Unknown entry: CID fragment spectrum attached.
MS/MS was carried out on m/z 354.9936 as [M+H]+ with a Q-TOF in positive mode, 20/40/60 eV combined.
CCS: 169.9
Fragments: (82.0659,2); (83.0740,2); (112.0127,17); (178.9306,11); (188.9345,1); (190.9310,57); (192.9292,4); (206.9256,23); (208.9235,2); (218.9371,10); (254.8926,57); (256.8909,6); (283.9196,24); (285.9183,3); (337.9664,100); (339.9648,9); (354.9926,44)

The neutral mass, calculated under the [M+H]+ assumption, is 354.9936 - 1.0073 = 353.9863 Da.
Allowing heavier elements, C11H13BrF2N2O2S fits at +4.0 ppm (RDBE 5).
Main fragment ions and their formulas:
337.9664 C11H11BrF2NO2S+, loss of ammonia (H3N)
283.9196 C7H5BrF2NO2S+, loss of C4H9N
254.8926 C6H2BrF2O2S+, loss of C5H12N2
190.9310 C6H2BrF2+, loss of C5H12N2O2S
112.0127 C6H2F2+, loss of C5H12BrN2O2S
Proposed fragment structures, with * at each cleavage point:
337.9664 *C1CCN(S(=O)(=O)c2cc(Br)c(F)cc2F)CC1
254.8926 *S(=O)(=O)c1cc(Br)c(F)cc1F
190.9310 *c1cc(Br)c(F)cc1F
112.0127 *c1cc(*)c(F)cc1F
Answer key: 1-(5-bromo-2,4-difluorobenzenesulfonyl)piperidin-4-amine (C11H13BrF2N2O2S); SMILES Fc1cc(F)c(S(=O)(=O)N2CCC(N)CC2)cc1Br
